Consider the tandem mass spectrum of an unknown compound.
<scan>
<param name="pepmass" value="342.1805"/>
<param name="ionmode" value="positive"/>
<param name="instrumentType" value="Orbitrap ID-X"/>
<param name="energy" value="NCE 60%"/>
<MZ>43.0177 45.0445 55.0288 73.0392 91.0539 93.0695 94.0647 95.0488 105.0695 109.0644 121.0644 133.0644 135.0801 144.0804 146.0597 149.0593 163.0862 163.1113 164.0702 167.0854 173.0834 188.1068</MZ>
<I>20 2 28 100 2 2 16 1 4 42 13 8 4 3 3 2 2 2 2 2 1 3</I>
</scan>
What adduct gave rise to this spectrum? [M+H]+. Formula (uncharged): C19H23N3O3. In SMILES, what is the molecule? Cc1ccc(C(C)C)c(OCC(=O)NNC(=O)Nc2ccccc2)c1.
